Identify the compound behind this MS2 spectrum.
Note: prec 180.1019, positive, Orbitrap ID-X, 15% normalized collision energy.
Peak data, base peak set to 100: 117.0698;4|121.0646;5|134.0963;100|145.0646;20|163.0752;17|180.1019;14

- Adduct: [M+H]+
- What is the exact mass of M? 179.0946
- Precursor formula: C10H14NO2+
- Can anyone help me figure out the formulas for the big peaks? 163.0752 C10H11O2+; 145.0646 C10H9O+; 134.0963 C9H12N+
- Determine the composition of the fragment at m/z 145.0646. C10H9O+
- Parent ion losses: H3N (ammonia) to 163.0752, CH2O2 (formic acid (or H2O + CO)) to 134.0963
- Which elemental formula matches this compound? C10H13NO2
- Determine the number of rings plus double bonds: 5
- Functional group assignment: carboxylic acid, primary amine, benzene ring
- SMILES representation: Cc1ccc(CC(N)C(=O)O)cc1
